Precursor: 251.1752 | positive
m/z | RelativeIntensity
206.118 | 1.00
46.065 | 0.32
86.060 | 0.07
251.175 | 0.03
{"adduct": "[M+H]+", "candidate_formulas": "C14H22N2O2 (-0.8 ppm), C9H23ClN6 (+2.6 ppm), C7H22N8S (-3.6 ppm)", "formula": "C14H22N2O2", "groups": "tertiary amine, carbamate, benzene ring", "smiles": "CCN(C)C(=O)Oc1cccc(C(C)N(C)C)c1", "name": "rivastigmine", "instrument": "Orbitrap ID-X", "collision_energy": "NCE 20%"}
